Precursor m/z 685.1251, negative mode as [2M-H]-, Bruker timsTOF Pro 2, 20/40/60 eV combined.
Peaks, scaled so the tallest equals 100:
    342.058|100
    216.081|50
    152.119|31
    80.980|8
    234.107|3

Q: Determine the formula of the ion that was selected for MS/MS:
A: C26H33N6O8S4-
Q: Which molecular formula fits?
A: C13H17N3O4S2
Q: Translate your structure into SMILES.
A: CC(C)CCn1ccc(NS(=O)(=O)c2cc(C(=O)O)cs2)n1
